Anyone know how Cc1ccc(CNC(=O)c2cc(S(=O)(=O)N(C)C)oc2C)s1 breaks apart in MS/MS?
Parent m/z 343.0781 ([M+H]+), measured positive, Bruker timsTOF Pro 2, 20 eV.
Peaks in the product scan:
111.0269 | 100
216.0331 | 69
113.0225 | 6
218.0303 | 4
